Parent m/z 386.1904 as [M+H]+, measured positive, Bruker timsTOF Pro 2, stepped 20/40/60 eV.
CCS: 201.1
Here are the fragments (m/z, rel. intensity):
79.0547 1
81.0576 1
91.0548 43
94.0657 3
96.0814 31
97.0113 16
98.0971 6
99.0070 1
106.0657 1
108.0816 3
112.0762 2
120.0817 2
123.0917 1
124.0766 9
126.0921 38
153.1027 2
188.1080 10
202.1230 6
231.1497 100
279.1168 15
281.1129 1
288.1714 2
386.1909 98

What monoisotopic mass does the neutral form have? 385.1824. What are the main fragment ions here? 279.1168 C14H19N2O2S+, 231.1497 C14H19N2O+, 188.1080 C12H14NO+, 126.0921 C7H12NO+, 124.0766 C7H10NO+, 97.0113 C5H5S+, 96.0814 C6H10N+, 91.0548 C7H7+. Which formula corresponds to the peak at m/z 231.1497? C14H19N2O+. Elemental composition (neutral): C21H27N3O2S. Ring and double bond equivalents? 10. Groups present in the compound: amide; tertiary amine; benzene ring; piperidine; thiophene. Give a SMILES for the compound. CN(Cc1ccsc1)C(=O)CN1CCC(C(=O)NCc2ccccc2)CC1.
